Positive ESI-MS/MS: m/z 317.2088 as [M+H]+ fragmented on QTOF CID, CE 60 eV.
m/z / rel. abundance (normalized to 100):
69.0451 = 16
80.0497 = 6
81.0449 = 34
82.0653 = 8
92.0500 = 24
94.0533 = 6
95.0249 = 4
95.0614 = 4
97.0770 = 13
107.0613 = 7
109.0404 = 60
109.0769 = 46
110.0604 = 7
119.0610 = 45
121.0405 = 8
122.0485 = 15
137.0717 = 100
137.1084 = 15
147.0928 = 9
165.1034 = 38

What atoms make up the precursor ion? C16H25N6O+
If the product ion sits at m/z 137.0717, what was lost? C9H16N4
Formula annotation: C16H24N6O
Suggested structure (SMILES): CCn1cc(C(=O)N2CCCC(n3cncn3)C2)c(C(C)C)n1
